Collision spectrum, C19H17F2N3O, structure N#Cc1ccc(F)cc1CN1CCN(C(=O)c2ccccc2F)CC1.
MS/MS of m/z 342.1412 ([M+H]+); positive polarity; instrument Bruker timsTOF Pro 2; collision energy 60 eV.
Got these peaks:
#m/z	rel. int.	assignment
74.0162	0.06
75.0241	0.10
95.0300	0.68
123.0255	1.00	C7H4FO+
134.0407	0.03
